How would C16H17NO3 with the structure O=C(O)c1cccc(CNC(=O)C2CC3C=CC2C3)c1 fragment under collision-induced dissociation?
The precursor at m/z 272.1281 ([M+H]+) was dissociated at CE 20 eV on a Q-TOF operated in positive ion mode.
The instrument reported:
135.0446 108 C8H7O2+
188.0709 999 C11H10NO2+
206.0825 593 C11H12NO3+
254.1195 82 C16H16NO2+
272.1287 958 C16H18NO3+
Ion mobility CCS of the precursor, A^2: 164.2
